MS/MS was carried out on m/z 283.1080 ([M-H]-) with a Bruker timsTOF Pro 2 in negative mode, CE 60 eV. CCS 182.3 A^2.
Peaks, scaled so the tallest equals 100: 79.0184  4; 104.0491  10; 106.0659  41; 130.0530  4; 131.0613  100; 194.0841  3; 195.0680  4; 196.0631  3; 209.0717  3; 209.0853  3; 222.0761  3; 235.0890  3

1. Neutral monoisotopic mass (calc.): 284.1161
2. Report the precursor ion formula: C16H15N2O3-
3. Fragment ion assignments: 131.0613 C8H7N2-; 106.0659 C7H8N-; 104.0491 C7H6N-
4. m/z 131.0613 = C8H7N2-
5. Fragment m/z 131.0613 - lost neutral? C8H8O3
6. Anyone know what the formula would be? C16H16N2O3
7. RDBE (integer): 10
8. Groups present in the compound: amide; benzene ring; furan
9. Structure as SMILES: Cc1ccc(C(N)=O)c(NC(=O)c2ccoc2C2CC2)c1
